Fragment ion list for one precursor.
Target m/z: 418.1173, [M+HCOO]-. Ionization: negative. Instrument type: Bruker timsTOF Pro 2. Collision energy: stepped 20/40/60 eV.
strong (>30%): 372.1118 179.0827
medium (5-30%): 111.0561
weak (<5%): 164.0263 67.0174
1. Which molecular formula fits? C19H20ClN3O3
2. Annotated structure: c1ccc(Cl)c2c1C(NC(=O)N1CCN(C(=O)c3ccco3)CC1)CC2
